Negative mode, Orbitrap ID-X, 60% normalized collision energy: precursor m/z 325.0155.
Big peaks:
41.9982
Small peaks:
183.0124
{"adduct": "[M-H]-", "formula": "C14H12Cl2N2O3", "precursor_ion": "C14H11Cl2N2O3-", "fragments": "41.9982 CNO-", "diagnostic_ions": "41.9982 = cyanate", "smiles": "O=C(NCCNC(=O)c1ccc(Cl)cc1Cl)c1ccco1"}
